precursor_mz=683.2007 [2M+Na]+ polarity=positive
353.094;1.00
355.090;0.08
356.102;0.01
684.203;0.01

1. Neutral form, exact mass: 330.1050
2. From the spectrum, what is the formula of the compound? C14H19FN2O4S
3. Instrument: Bruker timsTOF Pro 2
4. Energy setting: 20 eV
5. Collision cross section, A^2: 238.6
